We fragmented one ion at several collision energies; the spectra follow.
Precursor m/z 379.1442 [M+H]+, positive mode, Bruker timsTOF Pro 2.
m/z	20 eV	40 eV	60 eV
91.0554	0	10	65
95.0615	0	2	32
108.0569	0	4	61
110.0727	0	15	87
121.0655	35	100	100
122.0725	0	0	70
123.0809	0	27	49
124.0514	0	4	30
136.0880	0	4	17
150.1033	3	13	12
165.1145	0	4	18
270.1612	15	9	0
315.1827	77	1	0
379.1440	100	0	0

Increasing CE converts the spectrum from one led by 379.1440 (C17H23N4O4S+) to one led by 121.0655 (C8H9O+).
Formula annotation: C17H22N4O4S
Structure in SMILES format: COc1cccc(CS(=O)(=O)NC2CCCN(c3ccnn3C)C2=O)c1
Library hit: 1-(3-methoxyphenyl)-N-[1-(1-methyl-1H-pyrazol-5-yl)-2-oxopiperidin-3-yl]methanesulfonamide
